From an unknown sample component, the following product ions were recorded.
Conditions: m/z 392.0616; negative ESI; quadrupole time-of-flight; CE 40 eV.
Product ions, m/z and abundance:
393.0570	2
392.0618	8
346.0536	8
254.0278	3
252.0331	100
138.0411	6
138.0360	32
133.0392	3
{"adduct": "[M-H]-", "neutral_mass": "393.0680", "precursor_ion": "C21H12ClFN3O2-", "fragments": "346.0536 C20H10ClFN3-, 252.0331 C14H7ClN3-, 138.0360 C7H5FNO-", "formula": "C21H13ClFN3O2", "groups": "amide; phenol; benzene ring; aryl fluoride; aryl chloride", "smiles": "O=C(Nc1ccc(Cl)cc1-c1nc2ccccc2nc1O)c1cccc(F)c1"}
